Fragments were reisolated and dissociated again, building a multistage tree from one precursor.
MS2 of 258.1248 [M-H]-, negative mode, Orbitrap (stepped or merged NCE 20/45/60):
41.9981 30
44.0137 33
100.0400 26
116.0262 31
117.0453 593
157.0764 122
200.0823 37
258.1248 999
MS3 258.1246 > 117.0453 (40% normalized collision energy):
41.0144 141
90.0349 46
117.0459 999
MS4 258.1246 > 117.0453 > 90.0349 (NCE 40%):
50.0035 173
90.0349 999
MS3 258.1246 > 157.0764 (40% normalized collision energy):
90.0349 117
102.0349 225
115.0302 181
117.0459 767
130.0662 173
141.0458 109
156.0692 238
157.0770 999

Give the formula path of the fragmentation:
C14H16N3O2- -(C7H11NO2)-> C7H5N2- -(CHN)-> C6H4N-
So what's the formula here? C14H17N3O2
Identify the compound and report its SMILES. CC1CN(C(=O)c2n[nH]c3ccccc23)CCCO1
